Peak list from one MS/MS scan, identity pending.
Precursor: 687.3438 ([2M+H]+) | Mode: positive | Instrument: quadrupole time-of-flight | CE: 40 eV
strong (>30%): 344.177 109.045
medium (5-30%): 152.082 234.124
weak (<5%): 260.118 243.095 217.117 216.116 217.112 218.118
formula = C19H22FN3O2
groups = amide, benzene ring, pyrazole, aryl fluoride
name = 5-cyclopropyl-N-[(4-fluorophenyl)methyl]-N-(oxan-4-yl)-1H-pyrazole-3-carboxamide
smiles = C1CC(N(Cc2ccc(F)cc2)C(=O)c2cc(C3CC3)[nH]n2)CCO1
